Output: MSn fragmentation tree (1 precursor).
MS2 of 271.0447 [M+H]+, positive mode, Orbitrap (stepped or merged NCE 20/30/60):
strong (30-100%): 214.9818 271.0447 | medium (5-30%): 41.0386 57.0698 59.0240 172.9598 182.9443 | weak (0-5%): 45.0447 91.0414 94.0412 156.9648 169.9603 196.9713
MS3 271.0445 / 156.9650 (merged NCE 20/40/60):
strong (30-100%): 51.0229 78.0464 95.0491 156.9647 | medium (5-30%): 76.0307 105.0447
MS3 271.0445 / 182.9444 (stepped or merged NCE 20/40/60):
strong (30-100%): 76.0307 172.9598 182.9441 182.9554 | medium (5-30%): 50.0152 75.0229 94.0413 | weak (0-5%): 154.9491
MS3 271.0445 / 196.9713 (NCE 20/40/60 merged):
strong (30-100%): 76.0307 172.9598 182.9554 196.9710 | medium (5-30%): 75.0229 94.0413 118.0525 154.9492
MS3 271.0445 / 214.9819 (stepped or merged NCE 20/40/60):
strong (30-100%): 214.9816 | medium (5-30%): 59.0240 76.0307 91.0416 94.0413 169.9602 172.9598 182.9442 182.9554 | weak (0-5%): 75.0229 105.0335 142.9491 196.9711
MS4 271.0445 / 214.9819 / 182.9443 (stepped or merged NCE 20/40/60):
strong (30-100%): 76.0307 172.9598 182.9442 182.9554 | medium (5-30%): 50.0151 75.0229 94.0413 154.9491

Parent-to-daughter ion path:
C11H16BrN2O+, minus C5H10N2O gives C6H6Br+
C11H16BrN2O+, minus C4H12N2 gives C7H4BrO+
C11H16BrN2O+, minus C4H10O gives C7H6BrN2+
C11H16BrN2O+, minus C4H8 gives C7H8BrN2O+, minus H4N2 gives C7H4BrO+
formula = C11H15BrN2O
class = Benzoic acids and derivatives
smiles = CCCCNNC(=O)c1ccc(Br)cc1
